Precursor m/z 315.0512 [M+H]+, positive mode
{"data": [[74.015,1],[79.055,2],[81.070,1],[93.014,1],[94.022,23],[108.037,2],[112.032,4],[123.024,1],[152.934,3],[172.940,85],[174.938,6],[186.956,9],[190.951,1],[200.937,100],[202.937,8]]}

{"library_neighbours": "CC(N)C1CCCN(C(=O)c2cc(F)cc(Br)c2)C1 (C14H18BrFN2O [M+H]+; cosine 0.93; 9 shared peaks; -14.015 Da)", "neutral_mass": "314.0430", "formula": "C13H16BrFN2O", "fragments": "172.940 C6H3BrF+; 94.022 C6H3F+", "smiles": "NCC1CCCCN1C(=O)c1ccc(F)cc1Br", "instrument": "Bruker timsTOF Pro 2", "collision_energy": "60 eV", "ccs": "162.0"}
